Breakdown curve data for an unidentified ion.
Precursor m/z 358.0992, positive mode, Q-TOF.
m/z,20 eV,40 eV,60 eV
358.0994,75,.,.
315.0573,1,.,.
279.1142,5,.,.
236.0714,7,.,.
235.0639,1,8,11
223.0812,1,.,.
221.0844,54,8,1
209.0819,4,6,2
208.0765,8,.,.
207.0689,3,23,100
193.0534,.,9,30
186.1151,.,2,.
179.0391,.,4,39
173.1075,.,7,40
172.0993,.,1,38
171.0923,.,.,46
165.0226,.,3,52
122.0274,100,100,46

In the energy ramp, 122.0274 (C3H8NO2S+) starts as the base peak and 207.0689 (C11H12ClN2+) ends as it.
What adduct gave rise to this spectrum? [M+H]+. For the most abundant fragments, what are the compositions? 235.0639 C12H12ClN2O+, 221.0844 C12H14ClN2+, 207.0689 C11H12ClN2+, 193.0534 C10H10ClN2+, 173.1075 C11H13N2+, 172.0993 C11H12N2+, 171.0923 C11H11N2+, 165.0226 C8H6ClN2+. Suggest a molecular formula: C15H20ClN3O3S. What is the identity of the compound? N-[2-(6-chloro-4-cyclopropyl-1,2,3,4-tetrahydroquinoxalin-1-yl)-2-oxoethyl]-N-methylmethanesulfonamide. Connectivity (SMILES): CN(CC(=O)N1CCN(C2CC2)c2cc(Cl)ccc21)S(C)(=O)=O.
